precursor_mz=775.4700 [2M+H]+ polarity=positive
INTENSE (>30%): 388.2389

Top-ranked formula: C25H29N3O. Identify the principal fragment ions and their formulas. 388.2389 C25H30N3O+. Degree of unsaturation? 13. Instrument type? Bruker timsTOF Pro 2. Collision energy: 20 eV. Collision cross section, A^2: 287.4.
